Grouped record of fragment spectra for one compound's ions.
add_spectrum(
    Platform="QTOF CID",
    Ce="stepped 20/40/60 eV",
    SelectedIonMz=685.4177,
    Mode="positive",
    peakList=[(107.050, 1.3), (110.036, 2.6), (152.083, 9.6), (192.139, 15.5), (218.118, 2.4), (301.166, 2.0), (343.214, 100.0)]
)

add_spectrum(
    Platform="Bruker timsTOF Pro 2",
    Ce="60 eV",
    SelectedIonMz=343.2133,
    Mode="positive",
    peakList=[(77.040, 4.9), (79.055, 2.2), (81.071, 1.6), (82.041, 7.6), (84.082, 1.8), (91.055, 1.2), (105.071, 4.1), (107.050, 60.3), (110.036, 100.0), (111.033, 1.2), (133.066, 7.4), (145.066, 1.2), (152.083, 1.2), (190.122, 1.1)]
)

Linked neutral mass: 342.2052 from 685.4177 as [2M+H]+; 342.2060 from 343.2133 as [M+H]+
Formula: C19H26N4O2. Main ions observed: from the [2M+H]+ precursor, 343.214 C19H27N4O2+; 192.139 C12H18NO+; 152.083 C7H10N3O+. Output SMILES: CC(C)n1cc(NC(=O)N2CCCCC2Cc2ccc(O)cc2)cn1.
